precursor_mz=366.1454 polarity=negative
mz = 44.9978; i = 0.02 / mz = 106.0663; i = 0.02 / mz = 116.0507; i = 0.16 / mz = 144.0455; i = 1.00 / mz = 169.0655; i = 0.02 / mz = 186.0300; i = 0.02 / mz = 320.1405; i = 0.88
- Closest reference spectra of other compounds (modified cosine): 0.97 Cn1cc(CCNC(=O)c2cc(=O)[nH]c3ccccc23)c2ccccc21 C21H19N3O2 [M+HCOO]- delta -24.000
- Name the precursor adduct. [M+HCOO]-
- Neutral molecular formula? C19H19N3O2
- Parent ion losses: CH2O2 (formic acid from the adduct) to 320.1405
- What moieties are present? amide, aniline nitrogen, benzene ring, pyridine
- Structure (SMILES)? CN(CCNC(=O)c1cc(=O)[nH]c2ccccc12)c1ccccc1
- Which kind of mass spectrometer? Orbitrap ID-X, MSn scans merged into one pseudo-MS2
- Which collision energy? merged NCE 15/20/40/60
